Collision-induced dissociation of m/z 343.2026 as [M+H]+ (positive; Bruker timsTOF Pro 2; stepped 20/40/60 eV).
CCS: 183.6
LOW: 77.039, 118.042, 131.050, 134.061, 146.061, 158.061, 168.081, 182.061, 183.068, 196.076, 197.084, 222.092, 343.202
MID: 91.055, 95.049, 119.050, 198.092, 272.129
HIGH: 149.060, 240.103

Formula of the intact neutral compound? C20H26N2O3. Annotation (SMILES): c1(C(=O)NCC(c2ccc(C)o2)N2CCCC2)ccccc1COC. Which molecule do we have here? 2-(methoxymethyl)-N-[2-(5-methylfuran-2-yl)-2-(pyrrolidin-1-yl)ethyl]benzamide.
